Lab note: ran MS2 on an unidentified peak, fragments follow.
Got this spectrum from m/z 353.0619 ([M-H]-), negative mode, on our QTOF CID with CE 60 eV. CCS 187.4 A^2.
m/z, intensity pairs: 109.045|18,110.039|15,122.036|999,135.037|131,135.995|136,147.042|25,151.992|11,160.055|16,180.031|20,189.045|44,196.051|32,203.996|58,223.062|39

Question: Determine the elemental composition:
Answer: C18H12ClFN4O
Question: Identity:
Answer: 3-chloro-4-cyano-N-[1-(3-fluorophenyl)-5-methyl-1H-pyrazol-3-yl]benzamide
Question: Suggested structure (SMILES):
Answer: Cc1cc(NC(=O)c2ccc(C#N)c(Cl)c2)nn1-c1cccc(F)c1
